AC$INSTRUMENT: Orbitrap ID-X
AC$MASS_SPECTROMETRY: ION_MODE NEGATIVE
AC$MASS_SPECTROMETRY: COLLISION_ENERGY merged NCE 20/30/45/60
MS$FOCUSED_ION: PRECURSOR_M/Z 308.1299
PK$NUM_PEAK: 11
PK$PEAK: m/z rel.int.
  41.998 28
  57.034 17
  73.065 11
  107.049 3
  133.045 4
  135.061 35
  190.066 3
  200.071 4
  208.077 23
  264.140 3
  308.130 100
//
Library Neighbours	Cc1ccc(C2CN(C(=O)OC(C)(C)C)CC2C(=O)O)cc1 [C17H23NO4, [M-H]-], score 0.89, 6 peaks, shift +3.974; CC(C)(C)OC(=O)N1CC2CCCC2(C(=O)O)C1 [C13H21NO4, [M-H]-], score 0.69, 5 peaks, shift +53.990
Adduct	[M-H]-
Neutral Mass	309.1376
Formula	C16H20FNO4
Fragments	200.071 C12H10NO2-; 135.061 C9H8F-; 73.065 C4H9O-; 57.034 C3H5O-; 41.998 CNO-
Rdbe	7
Class	Organoheterocyclic compounds > Pyrrolidines > Phenylpyrrolidines
Smiles	C1C(c2cccc(F)c2)C(C(=O)O)CN1C(=O)OC(C)(C)C
